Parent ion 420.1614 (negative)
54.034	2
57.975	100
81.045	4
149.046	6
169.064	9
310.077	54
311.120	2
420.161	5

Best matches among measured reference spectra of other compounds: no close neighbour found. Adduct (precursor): [M-H]-. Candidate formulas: C21H23N7OS (+0.5 ppm), C15H30F3N3O3S2 (+1.4 ppm), C20H33ClFNOS2 (+2.5 ppm), C14H27ClF3N5O4 (-4.0 ppm); 69 CHNOPSFCl formulas within 5 ppm. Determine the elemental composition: C21H23N7OS. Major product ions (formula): 310.077 C15H12N5OS-. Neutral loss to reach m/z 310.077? C6H10N2. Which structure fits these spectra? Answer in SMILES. s1c(N2CCCCC2)nn2c(NC(=O)c3ccnn3C)c(-c3cccc(C)c3)nc12. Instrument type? Orbitrap ID-X. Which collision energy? NCE 45.
